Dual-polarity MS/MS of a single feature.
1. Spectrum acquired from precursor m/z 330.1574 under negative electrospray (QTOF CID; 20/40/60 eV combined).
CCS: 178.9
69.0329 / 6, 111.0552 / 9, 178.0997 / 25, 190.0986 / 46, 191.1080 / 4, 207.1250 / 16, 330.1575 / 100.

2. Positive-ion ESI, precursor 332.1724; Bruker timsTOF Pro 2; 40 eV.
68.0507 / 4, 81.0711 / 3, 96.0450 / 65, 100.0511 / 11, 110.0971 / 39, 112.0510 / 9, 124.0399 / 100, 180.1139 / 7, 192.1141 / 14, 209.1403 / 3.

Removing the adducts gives 331.1647 from 330.1574 as [M-H]-, 331.1651 from 332.1724 as [M+H]+.
FORMULA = C16H21N5O3
FRAGMENTS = from the [M-H]- precursor, 207.1250 C10H15N4O-, 190.0986 C10H12N3O-, 178.0997 C9H12N3O-, 111.0552 C5H7N2O-, 69.0329 C4H5O-
SMILES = N1(C(=O)CCc2ccon2)CCC(C2CC2)C1c1n[nH]c(=O)n1C
